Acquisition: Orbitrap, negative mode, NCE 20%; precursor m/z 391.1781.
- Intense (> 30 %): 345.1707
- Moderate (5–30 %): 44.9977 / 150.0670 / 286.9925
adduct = [M+HCOO]-
neutral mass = 346.1794
formula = C21H22N4O
precursor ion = C22H23N4O3-
